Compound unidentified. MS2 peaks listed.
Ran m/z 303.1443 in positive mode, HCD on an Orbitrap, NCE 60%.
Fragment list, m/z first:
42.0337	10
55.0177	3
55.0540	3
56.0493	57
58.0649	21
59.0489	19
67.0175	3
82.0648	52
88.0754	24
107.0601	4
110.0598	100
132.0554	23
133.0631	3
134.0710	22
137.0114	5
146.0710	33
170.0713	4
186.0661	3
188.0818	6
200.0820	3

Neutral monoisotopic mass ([M+H]+): 303.1443 - 1.0073 = 302.1370 Da
We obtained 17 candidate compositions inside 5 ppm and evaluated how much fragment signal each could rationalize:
C10H19ClN8O 0.0 ppm, 82%
C9H19N8O2P +0.5 ppm, 99%
C15H18N4O3 -2.9 ppm, 98%
Tied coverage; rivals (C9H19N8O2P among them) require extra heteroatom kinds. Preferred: C15H18N4O3, -2.9 ppm, RDBE 9.
Fragments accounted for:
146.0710 C8H8N3+, loss of C7H11NO3
134.0710 C7H8N3+, loss of C8H11NO3
132.0554 C7H6N3+, loss of C8H13NO3
110.0598 C6H8NO+, loss of C9H11N3O2
88.0754 C4H10NO+, loss of C11H9N3O2
82.0648 C5H8N+, loss of C10H11N3O3
59.0489 C3H7O+, loss of C12H12N4O2
58.0649 C3H8N+, loss of C12H11N3O3
56.0493 C3H6N+, loss of C12H13N3O3
With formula C15H18N4O3, the structure that explains the spectrum is O(C)CCN1CC(C(=O)Nc2ccc3[nH]ncc3c2)CC1=O.
